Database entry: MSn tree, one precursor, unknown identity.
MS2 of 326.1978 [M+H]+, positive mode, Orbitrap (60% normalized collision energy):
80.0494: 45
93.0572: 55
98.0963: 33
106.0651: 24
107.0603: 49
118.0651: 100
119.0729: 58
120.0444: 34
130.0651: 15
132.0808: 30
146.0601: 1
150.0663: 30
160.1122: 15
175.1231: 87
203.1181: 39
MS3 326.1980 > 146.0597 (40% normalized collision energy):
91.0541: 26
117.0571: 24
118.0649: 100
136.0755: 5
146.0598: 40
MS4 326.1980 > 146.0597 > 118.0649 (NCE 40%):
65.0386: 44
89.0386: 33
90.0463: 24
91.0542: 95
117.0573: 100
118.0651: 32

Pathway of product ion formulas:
C18H24N5O+ -(C9H16N4)-> C9H8NO+ -(CO)-> C8H8N+
{"formula": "C18H23N5O", "smiles": "c1(CNC(=O)N2CCCCCC2c2ccncc2)ccnc(C)n1"}
